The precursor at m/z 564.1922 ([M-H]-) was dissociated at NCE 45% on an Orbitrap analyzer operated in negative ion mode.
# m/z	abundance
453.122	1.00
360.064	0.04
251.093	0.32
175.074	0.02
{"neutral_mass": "565.1993", "formula": "C31H28ClN7O2", "fragments": "453.122 C25H18ClN6O-", "groups": "amide; tertiary amine; aniline nitrogen; benzene ring; indole; pyrimidine; aryl chloride", "smiles": "CN(C)CC=CC(=O)Nc1ccc(C(=O)Nc2cccc(Nc3ncc(Cl)c(-c4c[nH]c5ccccc45)n3)c2)cc1", "name": "THZ1"}
